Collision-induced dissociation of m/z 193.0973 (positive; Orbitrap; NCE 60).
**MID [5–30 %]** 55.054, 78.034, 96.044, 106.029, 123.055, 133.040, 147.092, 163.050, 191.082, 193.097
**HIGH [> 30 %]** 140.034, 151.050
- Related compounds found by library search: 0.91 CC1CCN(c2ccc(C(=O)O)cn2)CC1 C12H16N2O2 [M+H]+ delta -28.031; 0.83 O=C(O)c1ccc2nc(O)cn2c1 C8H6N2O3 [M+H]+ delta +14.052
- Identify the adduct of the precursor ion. [M+H]+
- Best-fit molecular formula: C10H12N2O2
- Write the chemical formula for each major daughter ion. 151.050 C7H7N2O2+; 133.040 C7H5N2O+; 78.034 C5H4N+
- Which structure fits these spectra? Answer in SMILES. C1CCN(c2ccc(C(=O)O)cn2)C1
